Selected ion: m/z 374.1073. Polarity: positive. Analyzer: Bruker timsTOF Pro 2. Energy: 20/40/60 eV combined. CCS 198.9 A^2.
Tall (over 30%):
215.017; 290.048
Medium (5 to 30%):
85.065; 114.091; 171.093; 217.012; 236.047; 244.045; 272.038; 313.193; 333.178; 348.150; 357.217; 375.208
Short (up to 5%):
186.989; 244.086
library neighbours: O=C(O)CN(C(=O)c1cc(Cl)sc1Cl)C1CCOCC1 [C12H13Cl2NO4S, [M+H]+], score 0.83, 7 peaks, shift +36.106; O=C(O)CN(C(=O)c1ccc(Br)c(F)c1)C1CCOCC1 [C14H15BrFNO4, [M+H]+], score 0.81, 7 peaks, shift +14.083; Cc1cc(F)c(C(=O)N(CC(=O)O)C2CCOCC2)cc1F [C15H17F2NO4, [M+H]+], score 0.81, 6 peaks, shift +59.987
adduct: [M+H]+
candidate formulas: C16H20FNO6S (+1.3 ppm), C10H24N5O4PS2 (-1.9 ppm), C10H21Cl2N7O4 (-8.5 ppm); 114 CHNOPSFCl formulas within 10 ppm
formula: C16H20FNO6S
precursor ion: C16H21FNO6S+
fragments: 290.048 C14H12NO4S+; 244.045 C10H11FNO3S+; 215.017 C9H8FO3S+
groups: carboxylic acid, amide, sulfone, benzene ring, aryl fluoride
smiles: c1(S(=O)(=O)CC)ccc(F)c(C(=O)N(CC(=O)O)C2CCOCC2)c1
